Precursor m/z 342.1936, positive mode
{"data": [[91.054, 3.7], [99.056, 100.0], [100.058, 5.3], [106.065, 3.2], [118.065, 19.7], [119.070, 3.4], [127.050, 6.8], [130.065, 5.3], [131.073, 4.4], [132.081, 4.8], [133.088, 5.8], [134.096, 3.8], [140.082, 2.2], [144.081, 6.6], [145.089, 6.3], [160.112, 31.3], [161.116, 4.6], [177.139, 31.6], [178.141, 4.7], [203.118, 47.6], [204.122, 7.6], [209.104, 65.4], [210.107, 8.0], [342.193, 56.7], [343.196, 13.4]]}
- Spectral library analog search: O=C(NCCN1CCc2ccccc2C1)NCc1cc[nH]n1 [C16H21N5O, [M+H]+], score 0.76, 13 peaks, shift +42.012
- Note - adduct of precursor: [M+H]+
- What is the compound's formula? C18H23N5O2
- Predicted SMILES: CC1Cc2ccccc2N1CCNC(=O)NCc1nc(C2CC2)no1
- Which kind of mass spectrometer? Bruker timsTOF Pro 2
- Which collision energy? stepped 20/40/60 eV
- Collision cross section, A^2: 183.6
